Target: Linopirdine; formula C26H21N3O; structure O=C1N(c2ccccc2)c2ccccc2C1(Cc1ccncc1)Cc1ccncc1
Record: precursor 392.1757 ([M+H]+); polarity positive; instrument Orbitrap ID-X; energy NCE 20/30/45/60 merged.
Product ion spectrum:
mass,Relative intensity %
79.0412,11
92.0491,2
93.0569,100
180.0804,2
195.0913,3
207.0220,9
222.0910,9
271.1225,66
272.1302,10
299.1177,21
300.1256,51
392.1756,67
